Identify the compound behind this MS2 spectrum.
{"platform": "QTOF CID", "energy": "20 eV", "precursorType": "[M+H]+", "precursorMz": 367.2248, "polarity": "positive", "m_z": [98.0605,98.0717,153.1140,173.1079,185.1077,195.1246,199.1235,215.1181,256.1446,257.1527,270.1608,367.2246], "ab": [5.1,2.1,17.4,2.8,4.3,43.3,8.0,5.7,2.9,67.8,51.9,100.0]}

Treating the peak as [M+H]+ leaves a neutral of 367.2248 - 1.0073 = 366.2175 Da.
Candidates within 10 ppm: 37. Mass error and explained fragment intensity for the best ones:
C12H28ClFN10 +1.2 ppm, 90%
C17H27FN6O2 -1.2 ppm, 74%
C20H26N6O +1.9 ppm, 100%
Most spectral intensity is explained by C20H26N6O; it sits at +1.9 ppm with RDBE 11.
Fragment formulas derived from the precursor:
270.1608 C16H20N3O+, loss of C4H7N3
257.1527 C13H17N6+, loss of C7H10O
215.1181 C13H15N2O+, loss of C7H12N4
199.1235 C13H15N2+, loss of C7H12N4O
195.1246 C9H15N4O+, loss of C11H12N2
185.1077 C12H13N2+, loss of C8H14N4O
153.1140 C7H13N4+, loss of C13H14N2O
98.0605 C5H8NO+, loss of C15H19N5
Proposed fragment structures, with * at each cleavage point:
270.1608 *CN1CCOCC1c1c(C)nn(-c2ccccc2)c1C
215.1181 *OCC(*)c1c(C)nn(-c2ccccc2)c1C
199.1235 *CC(*)c1c(C)nn(-c2ccccc2)c1C
195.1246 *C1COCCN1Cc1ncnn1CC
Conclusion: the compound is CCn1ncnc1CN1CCOCC1c1c(C)nn(-c2ccccc2)c1C, formula C20H26N6O.
